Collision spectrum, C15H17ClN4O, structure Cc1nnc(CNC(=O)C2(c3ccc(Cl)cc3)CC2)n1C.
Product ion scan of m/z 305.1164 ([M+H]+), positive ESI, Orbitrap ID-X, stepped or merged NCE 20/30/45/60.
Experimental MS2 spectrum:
[
305.1166 [100] [C15H18ClN4O+]
179.0259 [3] [C10H8ClO+]
151.0309 [94] [C9H8Cl+]
143.0604 [4]
133.0647 [6]
116.0619 [78] [C9H8+]
115.0540 [49] [C9H7+]
111.0789 [2] [C5H9N3+]
110.0711 [14] [C5H8N3+]
98.0710 [8] [C4H8N3+]
56.0493 [6] [C3H6N+]
]
